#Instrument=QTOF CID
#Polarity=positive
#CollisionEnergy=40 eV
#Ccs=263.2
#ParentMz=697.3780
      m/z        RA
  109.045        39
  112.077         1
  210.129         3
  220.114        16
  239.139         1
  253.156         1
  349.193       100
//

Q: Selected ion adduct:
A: [2M+H]+
Q: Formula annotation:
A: C19H25FN2O3
Q: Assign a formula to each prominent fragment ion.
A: 109.045 C7H6F+
Q: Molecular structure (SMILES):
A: C1C(C)CC(=O)NC1C(=O)N1CCC(OCc2ccc(F)cc2)CC1
Q: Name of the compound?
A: (4S,6S)-6-{4-[(4-fluorophenyl)methoxy]piperidine-1-carbonyl}-4-methylpiperidin-2-one
